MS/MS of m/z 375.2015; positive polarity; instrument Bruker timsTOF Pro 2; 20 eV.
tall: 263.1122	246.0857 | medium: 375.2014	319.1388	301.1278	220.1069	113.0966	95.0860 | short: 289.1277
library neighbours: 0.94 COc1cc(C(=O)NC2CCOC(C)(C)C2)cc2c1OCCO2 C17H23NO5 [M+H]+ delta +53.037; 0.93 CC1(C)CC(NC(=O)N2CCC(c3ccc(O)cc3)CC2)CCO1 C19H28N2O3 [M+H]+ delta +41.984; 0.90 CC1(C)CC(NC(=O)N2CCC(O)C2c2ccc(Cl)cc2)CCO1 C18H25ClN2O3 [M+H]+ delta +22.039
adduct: [M+H]+
neutral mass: 374.1930
formula: C17H25F3N4O2
fragments: 319.1388 C13H18F3N4O2+, 263.1122 C10H14F3N4O+, 246.0857 C10H11F3N3O+
rdbe: 6
smiles: CC1(C)CC(NC(=O)N2CCC(n3ccc(C(F)(F)F)n3)CC2)CCO1
